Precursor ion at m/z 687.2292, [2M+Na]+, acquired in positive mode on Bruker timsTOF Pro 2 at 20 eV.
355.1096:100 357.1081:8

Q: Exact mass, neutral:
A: 332.1195
Q: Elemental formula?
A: C17H20N2O3S
Q: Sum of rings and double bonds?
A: 9
